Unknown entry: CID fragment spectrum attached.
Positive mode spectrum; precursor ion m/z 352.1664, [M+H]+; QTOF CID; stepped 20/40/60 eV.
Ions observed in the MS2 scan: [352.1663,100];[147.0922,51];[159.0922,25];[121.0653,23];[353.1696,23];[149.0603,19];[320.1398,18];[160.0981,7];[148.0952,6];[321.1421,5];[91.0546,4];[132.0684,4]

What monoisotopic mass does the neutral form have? 351.1583
Fragment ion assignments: 320.1398 C19H18N3O2+; 159.0922 C10H11N2+; 149.0603 C9H9O2+; 147.0922 C9H11N2+; 132.0684 C8H8N2+; 121.0653 C8H9O+; 91.0546 C7H7+
Deduce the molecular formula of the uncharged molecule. C20H21N3O3
Calculate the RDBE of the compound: 12
Molecular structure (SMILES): COC(=O)c1ccc(CNC(=O)Cn2cnc3cc(C)c(C)cc32)cc1
What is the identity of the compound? methyl 4-{[2-(5,6-dimethyl-1H-1,3-benzodiazol-1-yl)acetamido]methyl}benzoate
